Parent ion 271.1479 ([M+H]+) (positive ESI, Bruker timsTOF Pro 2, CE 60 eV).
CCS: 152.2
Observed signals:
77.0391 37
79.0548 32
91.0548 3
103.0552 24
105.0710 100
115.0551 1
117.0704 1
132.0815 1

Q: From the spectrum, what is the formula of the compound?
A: C13H22N2O2S
Q: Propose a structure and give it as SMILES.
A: Cc1ccc(CC(C)N(C)S(=O)(=O)N(C)C)cc1
